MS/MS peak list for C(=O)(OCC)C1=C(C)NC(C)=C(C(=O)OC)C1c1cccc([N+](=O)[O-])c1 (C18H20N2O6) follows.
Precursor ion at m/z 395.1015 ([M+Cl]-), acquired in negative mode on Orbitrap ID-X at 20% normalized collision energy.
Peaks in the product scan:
45.993 (5), 92.026 (3), 122.024 (11), 236.092 (7), 313.081 (3), 327.097 (3), 359.124 (100)
